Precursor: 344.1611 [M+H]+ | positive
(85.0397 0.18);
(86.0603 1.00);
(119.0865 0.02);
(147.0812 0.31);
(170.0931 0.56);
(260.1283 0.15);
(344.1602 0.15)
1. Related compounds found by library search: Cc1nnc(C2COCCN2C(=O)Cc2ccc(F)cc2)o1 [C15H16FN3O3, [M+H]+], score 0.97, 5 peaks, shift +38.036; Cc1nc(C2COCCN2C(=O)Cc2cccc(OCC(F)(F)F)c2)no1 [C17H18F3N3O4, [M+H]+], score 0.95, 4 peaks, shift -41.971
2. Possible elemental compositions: C13H24F3N3O2S (-0.9 ppm), C18H21N3O4 (+1.8 ppm), C15H22F5NO2 (-9.5 ppm); 50 CHNOPSFCl formulas within 10 ppm
3. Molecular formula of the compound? C18H21N3O4
4. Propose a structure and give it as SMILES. Cc1nnc(C2COCCN2C(=O)C2Cc3cc(C)c(C)cc3O2)o1
5. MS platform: Bruker timsTOF Pro 2
6. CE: 20 eV
7. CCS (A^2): 177.8
